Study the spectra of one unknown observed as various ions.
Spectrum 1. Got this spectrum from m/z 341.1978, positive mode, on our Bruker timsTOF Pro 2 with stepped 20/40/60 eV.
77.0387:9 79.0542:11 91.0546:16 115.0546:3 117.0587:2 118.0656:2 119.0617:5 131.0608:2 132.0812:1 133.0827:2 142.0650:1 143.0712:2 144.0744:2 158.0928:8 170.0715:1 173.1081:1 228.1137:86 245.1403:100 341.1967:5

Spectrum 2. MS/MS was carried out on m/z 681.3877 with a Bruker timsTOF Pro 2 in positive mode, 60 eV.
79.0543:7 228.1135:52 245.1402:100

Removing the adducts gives 340.1905 from 341.1978 as [M+H]+; 340.1902 from 681.3877 as [2M+H]+.
{"formula": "C19H24N4O2", "fragments": "from the [2M+H]+ precursor, 245.1402 C13H17N4O+; 228.1135 C13H14N3O+; 79.0543 C6H7+", "smiles": "Cc1nc(C(=O)NC2C=CC(CO)C2)nn1-c1ccccc1C(C)C"}
